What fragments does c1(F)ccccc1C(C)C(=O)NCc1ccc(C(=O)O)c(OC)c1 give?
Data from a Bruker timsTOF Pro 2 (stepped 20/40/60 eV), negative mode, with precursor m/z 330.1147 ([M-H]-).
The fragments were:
(266.1190, 100)
(145.0538, 36)
(123.0617, 17)
(144.0454, 8)
(130.0656, 8)
(158.0617, 7)
(330.1135, 4)
(250.0879, 3)
